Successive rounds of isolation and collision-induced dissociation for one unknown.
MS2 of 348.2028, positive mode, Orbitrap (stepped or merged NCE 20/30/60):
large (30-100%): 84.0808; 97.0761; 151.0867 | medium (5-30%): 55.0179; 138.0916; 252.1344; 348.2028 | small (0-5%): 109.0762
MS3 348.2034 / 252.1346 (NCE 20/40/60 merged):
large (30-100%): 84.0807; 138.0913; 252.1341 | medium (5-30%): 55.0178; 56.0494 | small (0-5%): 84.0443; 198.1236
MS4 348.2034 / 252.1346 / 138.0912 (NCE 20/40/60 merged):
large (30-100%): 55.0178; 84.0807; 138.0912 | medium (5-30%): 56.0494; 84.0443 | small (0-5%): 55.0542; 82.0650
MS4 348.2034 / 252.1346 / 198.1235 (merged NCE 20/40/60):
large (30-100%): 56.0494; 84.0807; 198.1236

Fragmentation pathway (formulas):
C17H26N5O3+, minus C5H8N2 gives C12H18N3O3+, minus C4H6N2O2 gives C8H12NO+
C17H26N5O3+, minus C5H8N2 gives C12H18N3O3+, minus C3H2O gives C9H16N3O2+
Q: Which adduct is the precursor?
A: [M+H]+
Q: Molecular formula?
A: C17H25N5O3
Q: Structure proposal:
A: Cc1cc(C)n(CCC(=O)N2CCCC(OCc3nc(C)no3)C2)n1
Q: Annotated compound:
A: 3-(3,5-DIMETHYL-1H-PYRAZOL-1-YL)-1-{3-[(3-METHYL-1,2,4-OXADIAZOL-5-YL)METHOXY]PIPERIDIN-1-YL}PROPAN-1-ONE
